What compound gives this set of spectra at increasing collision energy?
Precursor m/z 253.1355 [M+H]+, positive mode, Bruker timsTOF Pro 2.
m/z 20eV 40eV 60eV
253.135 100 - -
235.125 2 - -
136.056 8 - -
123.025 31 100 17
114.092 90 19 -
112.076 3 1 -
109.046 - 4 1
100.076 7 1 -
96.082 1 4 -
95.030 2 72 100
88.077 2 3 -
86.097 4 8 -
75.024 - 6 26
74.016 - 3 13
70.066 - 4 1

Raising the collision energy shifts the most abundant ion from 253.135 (C13H18FN2O2+) to 95.030 (C6H4F+).
Predicted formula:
C13H17FN2O2
2D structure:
CN1CCOC(CNC(=O)c2cccc(F)c2)C1
